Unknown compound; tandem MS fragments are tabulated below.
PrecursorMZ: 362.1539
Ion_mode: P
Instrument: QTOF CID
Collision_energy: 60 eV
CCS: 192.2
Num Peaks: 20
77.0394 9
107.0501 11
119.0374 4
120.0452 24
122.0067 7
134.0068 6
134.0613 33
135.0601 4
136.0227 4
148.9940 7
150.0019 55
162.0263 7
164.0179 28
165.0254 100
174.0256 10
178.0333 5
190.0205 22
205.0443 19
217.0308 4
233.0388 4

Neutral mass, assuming [M+H]+: 362.1539 - 1.0073 = 361.1466 Da.
77 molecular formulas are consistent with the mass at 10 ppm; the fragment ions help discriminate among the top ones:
C11H23N9OS2 -0.2 ppm, 83%
C15H24FN3O4S -1.5 ppm, 83%
C18H23N3O3S +1.7 ppm, 99%
C13H24ClN7OS +4.1 ppm, 91%
C12H24N7O2PS +4.5 ppm, 99%
Tie-break: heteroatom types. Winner C18H23N3O3S (+1.7 ppm, RDBE 9); runner-up C12H24N7O2PS needs more element kinds.
Interpreting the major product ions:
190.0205 C9H6N2OS+, loss of C9H18NO2
165.0254 C8H7NOS+, loss of C10H17N2O2
164.0179 C8H6NOS+, loss of C10H18N2O2
150.0019 C7H4NOS+, loss of C11H20N2O2
120.0452 C7H6NO+, loss of C11H18N2O2S
Fragmentation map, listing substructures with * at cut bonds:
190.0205 *Oc1ccc(Nc2nc(*)cs2)cc1
120.0452 *Nc1ccc(OC)cc1
The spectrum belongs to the C18H23N3O3S compound COc1ccc(Nc2nc(C(=O)N3CC(C)OCC3(C)C)cs2)cc1.
